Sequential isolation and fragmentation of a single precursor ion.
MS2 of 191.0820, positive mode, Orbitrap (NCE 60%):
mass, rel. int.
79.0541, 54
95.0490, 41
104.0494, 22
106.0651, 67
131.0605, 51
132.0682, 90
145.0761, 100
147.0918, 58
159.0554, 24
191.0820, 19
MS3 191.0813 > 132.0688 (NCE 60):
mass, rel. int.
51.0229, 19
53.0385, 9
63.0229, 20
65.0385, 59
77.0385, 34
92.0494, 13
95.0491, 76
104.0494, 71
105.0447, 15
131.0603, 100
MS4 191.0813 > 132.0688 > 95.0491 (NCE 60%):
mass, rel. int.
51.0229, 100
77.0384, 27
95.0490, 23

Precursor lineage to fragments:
C10H11N2O2+ -(C2H3O2)-> C8H8N2+
Which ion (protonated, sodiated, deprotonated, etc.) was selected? [M+H]+. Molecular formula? C10H10N2O2. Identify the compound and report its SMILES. c1cc(C(=O)O)cc2c1nc(C)n2C.
